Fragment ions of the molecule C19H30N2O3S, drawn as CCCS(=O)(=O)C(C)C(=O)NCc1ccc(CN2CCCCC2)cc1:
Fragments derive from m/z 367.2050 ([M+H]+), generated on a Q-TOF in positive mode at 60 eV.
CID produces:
- High (above 30% of base peak): 117.0707 [C9H9+] 131.0862 [C10H11+] 119.0744 [C8H9N+] 118.0762 [C9H10+] 91.0553 [C7H7+] 120.0577 104.0629 [C8H8+]
- Mid (5-30%): 115.0551 [C9H7+] 129.0706 [C10H9+] 175.1000 [C11H13NO+] 130.0779 [C10H10+] 160.0763 [C10H10NO+] 156.0813 [C11H10N+] 146.0973 [C10H12N+] 157.0888 [C11H11N+] 174.0922 [C11H12NO+] 158.0729 [C11H10O+] 103.0554 [C8H7+] 147.1038
- Low (below 5%): 142.0659 [C10H8N+]
